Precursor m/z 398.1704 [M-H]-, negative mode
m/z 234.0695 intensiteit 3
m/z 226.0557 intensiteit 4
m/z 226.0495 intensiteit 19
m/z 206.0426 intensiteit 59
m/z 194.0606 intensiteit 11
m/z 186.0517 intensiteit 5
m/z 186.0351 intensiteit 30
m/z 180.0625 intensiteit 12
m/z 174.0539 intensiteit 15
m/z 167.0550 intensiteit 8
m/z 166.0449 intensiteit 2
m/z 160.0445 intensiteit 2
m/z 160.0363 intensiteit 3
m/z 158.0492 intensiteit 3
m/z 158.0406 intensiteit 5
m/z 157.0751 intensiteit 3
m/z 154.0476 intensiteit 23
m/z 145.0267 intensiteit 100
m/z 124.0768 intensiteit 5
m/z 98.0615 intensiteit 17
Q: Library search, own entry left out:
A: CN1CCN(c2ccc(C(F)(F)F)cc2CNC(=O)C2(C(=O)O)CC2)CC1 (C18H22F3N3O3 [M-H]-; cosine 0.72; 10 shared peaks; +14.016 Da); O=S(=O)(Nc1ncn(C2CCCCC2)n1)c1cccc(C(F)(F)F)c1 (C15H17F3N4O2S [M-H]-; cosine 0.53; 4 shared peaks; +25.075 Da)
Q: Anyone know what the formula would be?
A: C19H24F3N3O3
Q: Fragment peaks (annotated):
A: 226.0495 C11H7F3NO-, 180.0625 C10H8F2N-, 174.0539 C8H7F3N-, 167.0550 C9H7F2N-, 154.0476 C8H6F2N-, 145.0267 C7H4F3-, 124.0768 C7H10NO-, 98.0615 C5H8NO-
Q: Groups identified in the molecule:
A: carboxylic acid; amide; tertiary amine; aniline nitrogen; benzene ring; piperazine; trifluoromethyl
Q: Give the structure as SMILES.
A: c1(C(F)(F)F)ccc(N2CCN(C)CC2)c(CNC(=O)C2(C(=O)O)CCC2)c1
Q: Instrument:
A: Bruker timsTOF Pro 2
Q: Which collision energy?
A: 60 eV
Q: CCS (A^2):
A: 193.2
